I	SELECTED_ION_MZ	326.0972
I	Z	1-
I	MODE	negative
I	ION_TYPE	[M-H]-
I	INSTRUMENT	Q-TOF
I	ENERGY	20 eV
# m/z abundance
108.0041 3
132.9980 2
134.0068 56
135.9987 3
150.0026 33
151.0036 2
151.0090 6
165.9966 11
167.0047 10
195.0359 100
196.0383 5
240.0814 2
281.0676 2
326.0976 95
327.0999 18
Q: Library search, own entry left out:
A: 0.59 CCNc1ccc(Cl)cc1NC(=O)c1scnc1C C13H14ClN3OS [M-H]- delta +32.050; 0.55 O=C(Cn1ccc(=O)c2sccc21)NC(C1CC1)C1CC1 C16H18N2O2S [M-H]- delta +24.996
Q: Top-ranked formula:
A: C17H17N3O2S
Q: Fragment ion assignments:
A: 195.0359 C9H9NO2S-; 167.0047 C7H5NO2S-; 165.9966 C7H4NO2S-; 150.0026 C7H4NOS-; 134.0068 C7H4NS-
Q: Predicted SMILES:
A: CCONC(=O)c1ccc(SCc2cn3ccccc3n2)cc1
